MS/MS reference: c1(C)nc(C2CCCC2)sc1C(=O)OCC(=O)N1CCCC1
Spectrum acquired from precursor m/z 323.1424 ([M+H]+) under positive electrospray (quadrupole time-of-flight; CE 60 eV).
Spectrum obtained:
# s [above 30% of base peak]
84.081 [C5H10N+]
# m [5-30%]
70.065 [C4H8N+] 70.995 79.054 96.081 [C6H10N+] 113.042 166.069 [C9H12NS+] 168.085 [C9H14NS+] 212.074 [C10H14NO2S+]
# w [below 5%]
69.070 [C5H9+] 113.030 [C5H7NS+] 139.044
CCS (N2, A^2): 182.9
